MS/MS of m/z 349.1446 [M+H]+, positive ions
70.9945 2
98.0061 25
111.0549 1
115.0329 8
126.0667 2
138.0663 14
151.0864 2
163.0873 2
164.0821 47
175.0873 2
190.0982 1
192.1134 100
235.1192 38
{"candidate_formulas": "C15H20N6O2S (+1.4 ppm), C12H24ClF3N4S (+3.1 ppm), C13H19F3N6S (+8.4 ppm); 79 CHNOPSFCl formulas within 10 ppm", "formula": "C15H20N6O2S", "smiles": "Cn1ccnc(N2CCCC(NC(=O)NCc3cscn3)C2)c1=O", "instrument": "Bruker timsTOF Pro 2", "collision_energy": "40 eV", "ccs": "177.9"}
